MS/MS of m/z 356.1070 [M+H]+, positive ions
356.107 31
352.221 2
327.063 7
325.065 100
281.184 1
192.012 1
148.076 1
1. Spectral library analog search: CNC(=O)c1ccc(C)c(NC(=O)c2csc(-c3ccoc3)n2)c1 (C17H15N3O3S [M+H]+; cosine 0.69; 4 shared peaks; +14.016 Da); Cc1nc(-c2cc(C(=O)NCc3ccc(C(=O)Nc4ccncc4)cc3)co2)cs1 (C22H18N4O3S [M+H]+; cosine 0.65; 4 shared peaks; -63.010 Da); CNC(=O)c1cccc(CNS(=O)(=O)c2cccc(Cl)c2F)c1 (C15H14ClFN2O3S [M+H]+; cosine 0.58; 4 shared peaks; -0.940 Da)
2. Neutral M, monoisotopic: 355.0991
3. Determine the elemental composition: C18H17N3O3S
4. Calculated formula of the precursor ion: C18H18N3O3S+
5. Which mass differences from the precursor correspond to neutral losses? CH5N (methylamine) to 325.065
6. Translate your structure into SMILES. CNC(=O)c1cccc(CNC(=O)c2coc(-c3csc(C)n3)c2)c1
7. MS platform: Bruker timsTOF Pro 2
8. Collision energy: 20 eV
9. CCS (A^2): 178.2
